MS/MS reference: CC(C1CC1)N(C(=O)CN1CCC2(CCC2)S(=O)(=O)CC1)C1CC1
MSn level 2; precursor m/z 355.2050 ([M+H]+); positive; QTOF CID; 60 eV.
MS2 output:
- Big peaks: 79.054 [C6H7+]; 81.070 [C6H9+]; 104.017 [C3H6NOS+]; 147.048 [C6H11O2S+]; 202.090 [C9H16NO2S+]
- Mid-size peaks: 108.081 [C7H10N+]; 112.076 [C6H10NO+]; 134.028 [C4H8NO2S+]
